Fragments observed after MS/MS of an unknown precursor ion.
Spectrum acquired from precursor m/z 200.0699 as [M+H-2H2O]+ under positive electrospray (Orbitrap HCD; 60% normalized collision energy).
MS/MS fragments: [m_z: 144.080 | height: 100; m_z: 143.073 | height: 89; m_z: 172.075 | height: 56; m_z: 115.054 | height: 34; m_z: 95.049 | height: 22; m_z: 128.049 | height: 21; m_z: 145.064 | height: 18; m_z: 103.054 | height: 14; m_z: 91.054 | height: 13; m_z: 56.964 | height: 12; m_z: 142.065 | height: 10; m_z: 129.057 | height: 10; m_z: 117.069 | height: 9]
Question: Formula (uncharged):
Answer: C12H13NO4
Question: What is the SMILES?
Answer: OC(=O)C1CC(=O)N(c2cccc(OC)c2)C1
